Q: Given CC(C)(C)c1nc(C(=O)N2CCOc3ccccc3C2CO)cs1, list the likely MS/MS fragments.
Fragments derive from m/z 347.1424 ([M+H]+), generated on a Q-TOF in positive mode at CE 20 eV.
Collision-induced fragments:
low (below 5%) at m/z 162.0923.
mid (5-30%) at m/z 168.0484 329.1328.
high (above 30% of base peak) at m/z 211.0904 347.1431.
